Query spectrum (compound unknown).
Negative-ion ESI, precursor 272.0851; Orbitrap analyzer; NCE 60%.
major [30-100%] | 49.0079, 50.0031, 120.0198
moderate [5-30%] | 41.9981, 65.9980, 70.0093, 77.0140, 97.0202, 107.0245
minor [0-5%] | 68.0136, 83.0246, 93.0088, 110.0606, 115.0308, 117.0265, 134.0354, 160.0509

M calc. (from [M-H]-): 272.0851 + 1.0073 = 273.0924 Da
Elemental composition C11H13F2N3O3 (-0.4 ppm, RDBE 6), picked from 14 formulas within 5 ppm.
Diagnostic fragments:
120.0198 C5H2N3O-, loss of C6H10F2O2
97.0202 C4H2FN2-, loss of C7H10FNO3
77.0140 C4HN2-, loss of C7H11F2NO3
65.9980 C3NO-, loss of C8H12F2N2O2
50.0031 C3N-, loss of C8H12F2N2O3
49.0079 C4H-, loss of C7H11F2N3O3
41.9981 CNO-, loss of C10H12F2N2O2; cyanate
Identified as O=C(O)C1CCCN(C(=O)c2cnn(C(F)F)c2)C1 (molecular formula C11H13F2N3O3).
